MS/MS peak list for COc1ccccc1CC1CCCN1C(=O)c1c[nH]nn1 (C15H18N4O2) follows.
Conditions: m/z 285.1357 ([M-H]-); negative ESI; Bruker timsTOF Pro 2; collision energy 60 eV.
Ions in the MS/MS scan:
DOMINANT (30-100%):
65.9987, 95.0126
INTERMEDIATE (5-30%):
106.0423, 135.0305 [C5H3N4O-], 136.0521 [C6H6N3O-], 143.0481, 145.0656 [C10H9O-], 163.0626 [C7H7N4O-]
MINOR (0-5%):
68.0255 [C2H2N3-], 81.0321, 124.0375
Ion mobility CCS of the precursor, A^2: 169.8
